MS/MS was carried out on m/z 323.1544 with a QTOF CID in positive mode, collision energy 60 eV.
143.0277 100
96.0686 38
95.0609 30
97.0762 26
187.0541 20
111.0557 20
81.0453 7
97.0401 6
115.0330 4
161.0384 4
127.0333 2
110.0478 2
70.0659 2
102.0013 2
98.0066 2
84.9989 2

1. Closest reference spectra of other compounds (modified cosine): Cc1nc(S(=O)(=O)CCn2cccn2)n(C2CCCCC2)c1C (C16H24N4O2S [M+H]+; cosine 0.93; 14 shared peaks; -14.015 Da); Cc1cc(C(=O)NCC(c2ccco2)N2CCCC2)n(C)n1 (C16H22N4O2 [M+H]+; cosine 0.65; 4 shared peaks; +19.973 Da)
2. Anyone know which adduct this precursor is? [M+H]+
3. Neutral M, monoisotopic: 322.1463
4. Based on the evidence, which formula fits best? C15H22N4O2S
5. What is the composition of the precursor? C15H23N4O2S+
6. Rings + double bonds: 7
7. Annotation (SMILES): Cc1nc(S(=O)(=O)CCn2cccn2)n(C2CCCC2)c1C
